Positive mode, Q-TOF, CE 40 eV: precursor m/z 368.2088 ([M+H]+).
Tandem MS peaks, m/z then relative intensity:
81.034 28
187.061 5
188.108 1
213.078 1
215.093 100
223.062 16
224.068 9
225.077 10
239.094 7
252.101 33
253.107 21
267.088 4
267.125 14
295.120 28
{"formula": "C20H25N5O2", "smiles": "CCN(CC)Cc1ccc(C(=O)Nc2cccc(-c3nncn3CC)c2)o1", "name": "5-[(diethylamino)methyl]-N-[3-(4-ethyl-4H-1,2,4-triazol-3-yl)phenyl]furan-2-carboxamide"}
